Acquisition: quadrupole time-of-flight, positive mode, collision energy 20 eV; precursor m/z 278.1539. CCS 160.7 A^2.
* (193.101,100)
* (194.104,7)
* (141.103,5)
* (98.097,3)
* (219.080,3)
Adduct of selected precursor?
[M+H]+
Molecule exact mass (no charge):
277.1460
Formula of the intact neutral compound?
C11H23N3O3S
Write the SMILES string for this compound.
CCCNC(=O)N1CCCCC1CNS(C)(=O)=O
